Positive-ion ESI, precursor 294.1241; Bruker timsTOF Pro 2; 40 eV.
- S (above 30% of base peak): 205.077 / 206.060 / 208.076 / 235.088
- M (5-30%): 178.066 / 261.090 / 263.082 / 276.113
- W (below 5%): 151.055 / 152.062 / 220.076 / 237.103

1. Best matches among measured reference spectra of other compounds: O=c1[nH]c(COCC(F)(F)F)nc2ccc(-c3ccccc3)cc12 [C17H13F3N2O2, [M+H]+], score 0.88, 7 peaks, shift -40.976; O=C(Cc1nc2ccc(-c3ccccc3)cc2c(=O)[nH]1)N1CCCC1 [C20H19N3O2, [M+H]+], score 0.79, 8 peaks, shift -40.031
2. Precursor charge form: [M+H]+
3. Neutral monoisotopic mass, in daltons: 293.1164
4. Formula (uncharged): C17H15N3O2
5. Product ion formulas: 276.113 C17H14N3O+, 263.082 C16H11N2O2+, 261.090 C16H11N3O+, 237.103 C15H13N2O+, 235.088 C15H11N2O+, 220.076 C15H10NO+, 206.060 C14H8NO+, 205.077 C14H9N2+
6. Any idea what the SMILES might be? CNC(=O)Cc1nc2ccc(-c3ccccc3)cc2c(=O)[nH]1
